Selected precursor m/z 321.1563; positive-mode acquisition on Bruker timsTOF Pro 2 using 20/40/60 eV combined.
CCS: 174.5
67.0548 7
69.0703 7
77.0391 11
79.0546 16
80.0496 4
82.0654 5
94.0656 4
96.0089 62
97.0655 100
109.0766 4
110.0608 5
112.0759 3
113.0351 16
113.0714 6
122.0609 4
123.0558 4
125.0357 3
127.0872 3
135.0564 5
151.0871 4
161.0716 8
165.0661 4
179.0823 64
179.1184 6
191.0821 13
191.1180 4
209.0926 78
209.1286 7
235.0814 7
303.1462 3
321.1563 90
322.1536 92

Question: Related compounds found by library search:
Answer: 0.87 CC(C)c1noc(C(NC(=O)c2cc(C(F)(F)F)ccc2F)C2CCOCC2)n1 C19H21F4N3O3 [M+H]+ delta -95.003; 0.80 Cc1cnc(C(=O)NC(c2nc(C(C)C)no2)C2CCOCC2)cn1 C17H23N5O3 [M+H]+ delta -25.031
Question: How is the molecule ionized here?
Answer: [M+H]+
Question: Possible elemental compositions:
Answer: C15H20N4O4 (+1.8 ppm), C16H16N8 (-2.4 ppm), C15H28O3S2 (+3.2 ppm), C12H24ClF3N2O2 (+3.7 ppm), C11H24F3N2O3P (+4.2 ppm); 30 CHNOPSFCl formulas within 10 ppm
Question: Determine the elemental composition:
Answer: C15H20N4O4
Question: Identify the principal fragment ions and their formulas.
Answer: 209.0926 C10H13N2O3+, 191.0821 C10H11N2O2+, 179.0823 C9H11N2O2+, 113.0351 C4H5N2O2+, 97.0655 C6H9O+, 96.0089 C4H2NO2+, 79.0546 C6H7+, 77.0391 C6H5+
Question: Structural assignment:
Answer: CC(C)c1noc(C(NC(=O)c2ccon2)C2CCOCC2)n1
